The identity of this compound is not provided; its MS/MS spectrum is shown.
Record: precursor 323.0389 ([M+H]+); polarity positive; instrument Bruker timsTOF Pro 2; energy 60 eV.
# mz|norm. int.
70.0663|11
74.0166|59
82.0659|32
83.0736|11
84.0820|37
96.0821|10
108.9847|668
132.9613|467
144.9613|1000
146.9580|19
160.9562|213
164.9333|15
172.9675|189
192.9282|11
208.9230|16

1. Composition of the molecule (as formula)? C12H16Cl2N2O2S
2. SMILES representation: CNC1CCCN(S(=O)(=O)c2c(Cl)cccc2Cl)C1
